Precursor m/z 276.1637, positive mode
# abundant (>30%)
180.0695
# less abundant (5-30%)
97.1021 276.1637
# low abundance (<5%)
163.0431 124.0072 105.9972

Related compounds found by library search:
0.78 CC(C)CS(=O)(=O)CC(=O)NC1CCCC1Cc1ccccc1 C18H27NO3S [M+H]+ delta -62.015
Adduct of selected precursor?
[M+H]+
Possible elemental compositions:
C13H23ClFN3 (-0.1 ppm), C11H19F2N5O (+2.4 ppm), C13H25NO3S (+3.3 ppm); 6 CHNOPSFCl formulas within 10 ppm
What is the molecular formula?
C13H25NO3S
Which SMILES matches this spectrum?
CC(C)CS(=O)(=O)CC(=O)NC1CCC(C)CC1
MS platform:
Bruker timsTOF Pro 2
Energy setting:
20/40/60 eV combined
Collision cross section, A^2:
169.3
